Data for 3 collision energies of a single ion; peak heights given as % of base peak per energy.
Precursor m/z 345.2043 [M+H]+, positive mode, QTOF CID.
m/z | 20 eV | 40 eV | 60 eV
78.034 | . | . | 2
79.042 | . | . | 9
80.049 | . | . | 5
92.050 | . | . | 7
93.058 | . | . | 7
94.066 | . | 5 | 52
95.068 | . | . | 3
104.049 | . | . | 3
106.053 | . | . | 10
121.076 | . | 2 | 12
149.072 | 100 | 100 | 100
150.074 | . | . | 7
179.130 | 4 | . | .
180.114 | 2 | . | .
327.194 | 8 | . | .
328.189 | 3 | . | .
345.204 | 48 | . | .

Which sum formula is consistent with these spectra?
C17H24N6O2
Suggested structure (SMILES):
N(CC1CC(c2nncn2C)CC1O)C(=O)c1ccc(N(C)C)nc1
